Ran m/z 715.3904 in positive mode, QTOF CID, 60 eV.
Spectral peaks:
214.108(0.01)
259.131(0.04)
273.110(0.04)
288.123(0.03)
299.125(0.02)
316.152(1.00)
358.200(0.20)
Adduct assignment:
[2M+H]+
Monoisotopic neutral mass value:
357.1913
The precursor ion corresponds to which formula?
C34H47N14O4+
Fragment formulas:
358.200 C17H24N7O2+, 316.152 C14H18N7O2+, 259.131 C12H15N6O+
Composition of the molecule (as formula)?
C17H23N7O2
2D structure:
CC(C)n1cnnc1C1CCN(c2c(C#N)c(=O)n(C)c(=O)n2C)CC1
